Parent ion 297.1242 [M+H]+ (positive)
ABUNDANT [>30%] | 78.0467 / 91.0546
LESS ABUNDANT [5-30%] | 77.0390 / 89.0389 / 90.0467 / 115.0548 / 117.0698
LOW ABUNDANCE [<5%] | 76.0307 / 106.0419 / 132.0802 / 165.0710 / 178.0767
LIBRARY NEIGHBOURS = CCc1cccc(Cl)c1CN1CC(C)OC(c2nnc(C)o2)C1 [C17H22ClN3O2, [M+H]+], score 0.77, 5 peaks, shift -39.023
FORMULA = C17H16N2O3
FRAGMENTS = 115.0548 C9H7+; 91.0546 C7H7+; 78.0467 C6H6+
SMILES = O=C(NCc1ccc([N+](=O)[O-])cc1)C1(c2ccccc2)CC1
NAME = N-[(4-nitrophenyl)methyl]-1-phenylcyclopropane-1-carboxamide
INSTRUMENT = Bruker timsTOF Pro 2
COLLISION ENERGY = 60 eV
CCS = 174.5
